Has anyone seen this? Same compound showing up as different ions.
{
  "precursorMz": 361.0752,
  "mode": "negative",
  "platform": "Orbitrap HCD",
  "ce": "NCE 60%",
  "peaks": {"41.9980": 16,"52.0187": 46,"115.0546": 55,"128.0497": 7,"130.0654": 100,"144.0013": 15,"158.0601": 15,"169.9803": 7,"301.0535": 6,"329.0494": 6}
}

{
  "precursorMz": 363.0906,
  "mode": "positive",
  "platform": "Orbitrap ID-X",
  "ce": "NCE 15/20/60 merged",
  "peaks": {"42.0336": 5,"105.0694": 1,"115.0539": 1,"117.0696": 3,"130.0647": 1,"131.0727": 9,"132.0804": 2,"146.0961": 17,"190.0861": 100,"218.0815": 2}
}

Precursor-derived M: 362.0825 from 361.0752 as [M-H]-; 362.0833 from 363.0906 as [M+H]+.
{"formula": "C18H16ClFN2O3", "fragments": "from the [M-H]- precursor, 158.0601 C10H8NO-; 130.0654 C9H8N-; 115.0546 C9H7-; 52.0187 C3H2N-; 41.9980 CNO-", "smiles": "COC(=O)N1CCc2ccccc2C1C(=O)Nc1ccc(F)c(Cl)c1"}
